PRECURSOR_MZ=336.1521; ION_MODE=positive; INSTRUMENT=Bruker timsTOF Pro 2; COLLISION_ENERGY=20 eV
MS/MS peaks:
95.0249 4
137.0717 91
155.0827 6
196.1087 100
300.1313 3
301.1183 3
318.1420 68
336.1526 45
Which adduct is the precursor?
[M+H]+
What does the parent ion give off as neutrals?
H2O (water) to 318.1420; H4O2 (two waters) to 300.1313
Best-fit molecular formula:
C17H19F2N3O2
Identify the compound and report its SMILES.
CC(C)n1cnc(C(=O)N2CC(O)CC2c2ccc(F)c(F)c2)c1
